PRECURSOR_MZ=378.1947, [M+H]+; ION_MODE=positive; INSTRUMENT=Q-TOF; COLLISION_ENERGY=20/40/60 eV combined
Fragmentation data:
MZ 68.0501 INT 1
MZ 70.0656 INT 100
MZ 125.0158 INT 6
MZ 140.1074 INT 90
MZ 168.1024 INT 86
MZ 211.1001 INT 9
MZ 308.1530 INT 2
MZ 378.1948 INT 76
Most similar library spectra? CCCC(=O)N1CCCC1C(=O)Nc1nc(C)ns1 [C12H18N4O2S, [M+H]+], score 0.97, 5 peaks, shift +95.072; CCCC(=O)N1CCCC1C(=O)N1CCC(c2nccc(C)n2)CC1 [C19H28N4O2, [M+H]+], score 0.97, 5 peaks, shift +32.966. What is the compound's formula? C20H28ClN3O2. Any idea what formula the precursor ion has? C20H29ClN3O2+. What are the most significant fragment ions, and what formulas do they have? 211.1001 C11H16ClN2+; 168.1024 C9H14NO2+; 140.1074 C8H14NO+; 125.0158 C7H6Cl+; 70.0656 C4H8N+. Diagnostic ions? 125.0158 = chlorobenzyl, 70.0656 = pyrrolinium (proline/pyrrolidine immonium). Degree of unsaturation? 8. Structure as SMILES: CC(C)C(=O)N1CCCC1C(=O)N1CCN(Cc2ccccc2Cl)CC1.
